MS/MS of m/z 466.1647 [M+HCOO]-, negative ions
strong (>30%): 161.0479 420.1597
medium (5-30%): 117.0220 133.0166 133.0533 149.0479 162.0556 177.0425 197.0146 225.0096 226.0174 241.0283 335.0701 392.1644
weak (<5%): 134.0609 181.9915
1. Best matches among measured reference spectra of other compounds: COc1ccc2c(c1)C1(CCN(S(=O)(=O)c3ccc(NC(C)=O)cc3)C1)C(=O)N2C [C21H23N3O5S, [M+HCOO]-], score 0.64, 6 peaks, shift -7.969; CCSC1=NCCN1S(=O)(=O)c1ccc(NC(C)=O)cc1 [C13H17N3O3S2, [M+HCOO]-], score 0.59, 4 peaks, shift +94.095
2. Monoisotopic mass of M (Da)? 421.1671
3. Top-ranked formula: C20H27N3O5S
4. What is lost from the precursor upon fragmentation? CH2O2 (formic acid from the adduct) to 420.1597
5. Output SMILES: CC1Oc2ccc(S(=O)(=O)N3CCC(C(=O)NC4CCCC4)CC3)cc2NC1=O
6. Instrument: Orbitrap ID-X, MSn scans merged into one pseudo-MS2
7. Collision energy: stepped or merged NCE 15/20/40/60
